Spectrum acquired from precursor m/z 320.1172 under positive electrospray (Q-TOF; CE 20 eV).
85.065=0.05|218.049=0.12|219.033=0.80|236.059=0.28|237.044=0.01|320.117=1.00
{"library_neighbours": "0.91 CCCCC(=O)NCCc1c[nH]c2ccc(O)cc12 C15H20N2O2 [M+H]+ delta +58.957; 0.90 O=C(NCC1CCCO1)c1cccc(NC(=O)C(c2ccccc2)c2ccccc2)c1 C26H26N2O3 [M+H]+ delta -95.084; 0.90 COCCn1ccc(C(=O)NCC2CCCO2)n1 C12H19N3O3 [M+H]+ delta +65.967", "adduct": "[M+H]+", "neutral_mass": "319.1088", "formula": "C16H18ClN3O2", "fragments": "236.059 C11H11ClN3O+; 219.033 C11H8ClN2O+; 218.049 C11H9ClN3+", "name": "1-(2-chlorophenyl)-4-methyl-N-(3-methyloxolan-3-yl)-1H-pyrazole-3-carboxamide", "smiles": "Cc1cn(-c2ccccc2Cl)nc1C(=O)NC1(C)CCOC1"}
